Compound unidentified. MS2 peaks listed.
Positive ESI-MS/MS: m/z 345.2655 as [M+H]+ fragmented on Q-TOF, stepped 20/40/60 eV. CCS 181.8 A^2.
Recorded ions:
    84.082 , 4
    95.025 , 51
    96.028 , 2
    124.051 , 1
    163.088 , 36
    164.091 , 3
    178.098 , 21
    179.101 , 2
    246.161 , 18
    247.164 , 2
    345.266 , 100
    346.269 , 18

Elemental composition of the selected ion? C20H33N4O+
Which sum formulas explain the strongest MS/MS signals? 246.161 C14H20N3O+; 178.098 C9H12N3O+; 163.088 C9H11N2O+; 95.025 C4H3N2O+; 84.082 C5H10N+
Which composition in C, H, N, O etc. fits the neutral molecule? C20H32N4O
RDB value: 7
Compound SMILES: O=C(c1ccnn1C1CCCC1)N1CCCC(N2CCCCCC2)C1
